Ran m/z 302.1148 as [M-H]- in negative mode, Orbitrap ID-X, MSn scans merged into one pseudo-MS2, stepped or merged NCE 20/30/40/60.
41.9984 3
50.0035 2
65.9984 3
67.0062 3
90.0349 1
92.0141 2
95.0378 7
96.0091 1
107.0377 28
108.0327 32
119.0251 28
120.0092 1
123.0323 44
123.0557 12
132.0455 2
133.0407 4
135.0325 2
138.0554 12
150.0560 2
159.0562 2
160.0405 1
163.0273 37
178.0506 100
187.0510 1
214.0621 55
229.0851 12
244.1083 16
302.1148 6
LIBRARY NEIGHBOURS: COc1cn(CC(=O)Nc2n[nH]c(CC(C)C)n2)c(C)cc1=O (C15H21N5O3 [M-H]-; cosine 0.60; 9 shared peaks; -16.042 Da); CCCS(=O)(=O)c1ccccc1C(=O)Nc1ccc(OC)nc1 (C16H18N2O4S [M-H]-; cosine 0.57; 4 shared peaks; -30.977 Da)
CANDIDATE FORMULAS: C15H17N3O4 (+0.6 ppm), C9H23Cl2N5O2 (-2.7 ppm), C12H18FN3O5 (-3.2 ppm), C18H16F3N (-4.6 ppm); 19 CHNOPSFCl formulas within 5 ppm
FORMULA: C15H17N3O4
SMILES: COc1ccc(NC(=O)Cn2cc(OC)c(=O)cc2C)cn1
NAME: 2-(5-methoxy-2-methyl-4-oxopyridin-1(4H)-yl)-N-(6-methoxypyridin-3-yl)acetamide
